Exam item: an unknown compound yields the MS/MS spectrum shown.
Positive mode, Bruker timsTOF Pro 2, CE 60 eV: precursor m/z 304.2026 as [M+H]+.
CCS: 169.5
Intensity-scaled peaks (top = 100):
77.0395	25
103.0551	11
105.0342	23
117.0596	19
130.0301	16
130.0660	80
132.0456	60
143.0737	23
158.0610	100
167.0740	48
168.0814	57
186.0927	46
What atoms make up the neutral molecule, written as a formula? C17H25N3O2. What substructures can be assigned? amide, secondary amine, aniline nitrogen, benzene ring, piperidine. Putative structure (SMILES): CC1(CNC2CCCN(c3ccccc3C(N)=O)C2)COC1. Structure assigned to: 2-(3-{[(3-methyloxetan-3-yl)methyl]amino}piperidin-1-yl)benzamide.
